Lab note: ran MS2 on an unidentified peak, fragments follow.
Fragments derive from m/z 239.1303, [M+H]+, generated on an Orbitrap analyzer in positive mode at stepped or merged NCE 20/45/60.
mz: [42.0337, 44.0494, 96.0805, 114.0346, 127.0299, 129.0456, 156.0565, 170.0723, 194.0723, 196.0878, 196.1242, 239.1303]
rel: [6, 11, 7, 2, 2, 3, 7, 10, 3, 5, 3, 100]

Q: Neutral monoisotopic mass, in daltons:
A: 238.1230
Q: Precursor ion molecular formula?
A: C11H16FN4O+
Q: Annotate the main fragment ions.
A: 170.0723 C7H9FN3O+, 156.0565 C6H7FN3O+, 96.0805 C6H10N+, 44.0494 C2H6N+, 42.0337 C2H4N+
Q: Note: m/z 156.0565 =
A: C6H7FN3O+
Q: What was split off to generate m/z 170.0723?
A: C4H7N
Q: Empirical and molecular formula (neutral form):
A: C11H15FN4O
Q: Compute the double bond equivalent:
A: 6
Q: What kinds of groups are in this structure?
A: secondary amine, aniline nitrogen, pyrrolidine, pyrimidine, aryl fluoride
Q: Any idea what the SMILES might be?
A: Cc1nc(N2CC3CNCC3C2)[nH]c(=O)c1F
